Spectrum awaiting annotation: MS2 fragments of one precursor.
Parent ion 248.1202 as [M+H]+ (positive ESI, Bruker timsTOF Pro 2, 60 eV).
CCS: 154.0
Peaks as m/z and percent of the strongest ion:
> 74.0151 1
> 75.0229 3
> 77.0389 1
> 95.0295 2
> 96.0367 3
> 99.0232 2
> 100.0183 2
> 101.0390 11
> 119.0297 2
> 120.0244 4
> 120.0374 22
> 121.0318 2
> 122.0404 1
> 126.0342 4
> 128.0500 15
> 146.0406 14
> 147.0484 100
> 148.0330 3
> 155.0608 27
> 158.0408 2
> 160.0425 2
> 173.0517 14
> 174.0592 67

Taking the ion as [M+H]+, the neutral mass is 248.1202 - 1.0073 = 247.1129 Da.
formula_candidates=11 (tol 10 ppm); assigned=C13H14FN3O; error=+3.4 ppm; rdbe=8
Taking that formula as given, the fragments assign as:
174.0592 C10H7FN2+, loss of C3H8NO
173.0517 C10H6FN2+, loss of C3H9NO
155.0608 C10H7N2+, loss of C3H8FNO
147.0484 C9H6FN+, loss of C4H9N2O
128.0500 C9H6N+, loss of C4H9FN2O
Possible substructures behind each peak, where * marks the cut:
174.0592 *CNc1ccnc2cc(F)ccc12
173.0517 *CNc1ccnc2cc(F)ccc12
155.0608 *CNc1ccnc2cc(*)ccc12
147.0484 *c1ccnc2cc(F)ccc12
Spectrum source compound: CN(C)C(=O)CNc1ccnc2cc(F)ccc12, C13H14FN3O.
